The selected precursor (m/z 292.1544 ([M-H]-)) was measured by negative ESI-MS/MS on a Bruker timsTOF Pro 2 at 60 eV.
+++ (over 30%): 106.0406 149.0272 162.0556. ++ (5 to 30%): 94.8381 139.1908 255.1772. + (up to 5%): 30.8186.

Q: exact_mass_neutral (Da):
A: 293.1627
Q: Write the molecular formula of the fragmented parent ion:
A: C16H22NO4-
Q: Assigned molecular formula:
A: C16H23NO4
Q: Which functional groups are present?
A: amide, alcohol, benzene ring
Q: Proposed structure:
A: CC(CO)(CO)NC(=O)c1cccc(OC2CCCC2)c1
